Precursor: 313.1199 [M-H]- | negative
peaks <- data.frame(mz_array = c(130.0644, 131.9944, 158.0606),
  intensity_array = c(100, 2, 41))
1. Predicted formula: C17H18N2O4
2. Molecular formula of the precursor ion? C17H17N2O4-
3. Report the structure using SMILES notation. c1(-c2ccc(C)cc2)ocnc1C(=O)N1CCC(C)(C(=O)O)C1
4. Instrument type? Bruker timsTOF Pro 2
5. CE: 40 eV
6. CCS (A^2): 183.7
